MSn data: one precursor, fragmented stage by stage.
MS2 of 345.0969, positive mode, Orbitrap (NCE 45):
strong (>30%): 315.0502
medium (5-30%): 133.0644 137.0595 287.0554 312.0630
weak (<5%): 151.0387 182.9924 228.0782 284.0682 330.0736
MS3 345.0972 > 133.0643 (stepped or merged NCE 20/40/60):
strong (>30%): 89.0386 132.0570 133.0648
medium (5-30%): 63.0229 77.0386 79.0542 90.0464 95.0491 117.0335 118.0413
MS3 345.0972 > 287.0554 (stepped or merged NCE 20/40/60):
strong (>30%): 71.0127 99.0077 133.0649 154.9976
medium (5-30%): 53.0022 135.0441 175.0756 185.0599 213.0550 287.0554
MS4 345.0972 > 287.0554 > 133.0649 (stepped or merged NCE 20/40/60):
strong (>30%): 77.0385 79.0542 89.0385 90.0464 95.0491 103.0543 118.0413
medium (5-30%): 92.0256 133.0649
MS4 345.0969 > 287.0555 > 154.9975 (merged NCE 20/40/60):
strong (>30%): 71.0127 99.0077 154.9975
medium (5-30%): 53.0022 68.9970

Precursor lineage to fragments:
C18H17O7+ -(C3H6O)-> C15H11O6+
{"adduct": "[M+H]+", "formula": "C18H16O7", "smiles": "COc1ccc(-c2cc(=O)c3c(O)c(OC)c(O)c(OC)c3o2)cc1", "name": "Nevadensin", "reported_from": "Mentha x piperita, Limnophila geoffrayi and others"}
